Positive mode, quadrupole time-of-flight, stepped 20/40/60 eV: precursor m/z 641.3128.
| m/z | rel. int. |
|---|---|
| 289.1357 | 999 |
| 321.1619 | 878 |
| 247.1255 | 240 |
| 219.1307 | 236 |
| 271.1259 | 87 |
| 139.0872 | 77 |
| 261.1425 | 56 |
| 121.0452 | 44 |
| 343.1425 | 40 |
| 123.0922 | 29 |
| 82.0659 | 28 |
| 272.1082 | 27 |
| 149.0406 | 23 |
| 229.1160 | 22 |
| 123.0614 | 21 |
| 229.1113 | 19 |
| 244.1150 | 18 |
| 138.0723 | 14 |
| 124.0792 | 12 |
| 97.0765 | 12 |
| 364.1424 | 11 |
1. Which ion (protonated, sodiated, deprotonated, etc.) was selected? [2M+H]+
2. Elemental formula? C17H21FN2O3
3. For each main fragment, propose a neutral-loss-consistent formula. 121.0452 C8H6F+
4. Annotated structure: N1CC2CCC(CC1=O)N2C(=O)C(C)(OC)c1ccccc1F
